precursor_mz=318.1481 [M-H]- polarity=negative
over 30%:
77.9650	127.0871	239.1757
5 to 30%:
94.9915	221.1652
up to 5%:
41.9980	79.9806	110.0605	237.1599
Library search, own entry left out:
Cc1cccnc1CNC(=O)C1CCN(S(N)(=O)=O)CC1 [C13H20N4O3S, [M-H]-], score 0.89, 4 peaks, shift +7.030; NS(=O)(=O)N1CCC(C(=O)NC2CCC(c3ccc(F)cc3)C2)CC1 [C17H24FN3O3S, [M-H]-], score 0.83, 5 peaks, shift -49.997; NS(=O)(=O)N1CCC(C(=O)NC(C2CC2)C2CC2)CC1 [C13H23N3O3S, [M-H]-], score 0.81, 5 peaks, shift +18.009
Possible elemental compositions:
C10H23F2N3O6 (-0.4 ppm), C14H18FN7O (-1.0 ppm), C16H21F4NO (-1.7 ppm), C13H25N3O4S (-3.8 ppm), C11H24F3N3O2S (+3.9 ppm); 15 CHNOPSFCl formulas within 5 ppm
Write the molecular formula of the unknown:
C13H25N3O4S
Functional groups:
amide, alcohol, sulfonamide, piperidine
Structure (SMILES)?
NS(=O)(=O)N1CCC(C(=O)NC2CCC(CO)CC2)CC1
Instrument:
Orbitrap ID-X
CE:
45% (normalized)
